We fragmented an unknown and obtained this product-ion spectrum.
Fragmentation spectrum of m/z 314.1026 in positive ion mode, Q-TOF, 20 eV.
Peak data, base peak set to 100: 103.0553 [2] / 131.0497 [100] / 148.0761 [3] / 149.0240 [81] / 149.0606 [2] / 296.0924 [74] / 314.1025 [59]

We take [M+H]+, so the intact neutral weighs 314.1026 - 1.0073 = 313.0953 Da.
A 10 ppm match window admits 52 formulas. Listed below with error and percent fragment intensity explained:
C17H15NO5 +1.0 ppm, 100%
C10H15N7O3S -1.2 ppm, 100%
C14H16FNO6 -2.7 ppm, 100%
C12H16ClN5O3 +3.7 ppm, 100%
Equal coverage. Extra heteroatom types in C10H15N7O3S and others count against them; C17H15NO5 stands (+1.0 ppm, RDBE 11).
Going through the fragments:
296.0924 C17H14NO4+, loss of water (H2O)
149.0240 C8H5O3+, loss of C9H11NO2
148.0761 C9H10NO+, loss of C8H6O4
131.0497 C9H7O+, loss of C8H9NO4
Observed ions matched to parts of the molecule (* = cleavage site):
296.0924 *C(=O)c1ccc(CCNC(=O)c2cccc3c2OCO3)cc1
149.0240 *C(=O)c1cccc2c1OCO2
131.0497 *CCc1ccc(C(*)=O)cc1
Identity: 4-{2-[(1,3-dioxaindan-4-yl)formamido]ethyl}benzoic acid, C17H15NO5, structure c1cc2c(c(C(=O)NCCc3ccc(C(=O)O)cc3)c1)OCO2.
